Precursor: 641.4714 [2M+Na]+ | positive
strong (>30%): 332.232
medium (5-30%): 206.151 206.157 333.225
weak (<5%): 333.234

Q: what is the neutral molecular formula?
C17H31N3O2
Ion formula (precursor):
C34H62N6NaO4+
Substructures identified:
alcohol, primary amine, urea, pyrrolidine
Q: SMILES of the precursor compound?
CC1CCC(O)C(C2CCCN2C(=O)NCC2(N)CCC2)C1
Instrument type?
Bruker timsTOF Pro 2
Which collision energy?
20/40/60 eV combined
CCS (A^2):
260.6
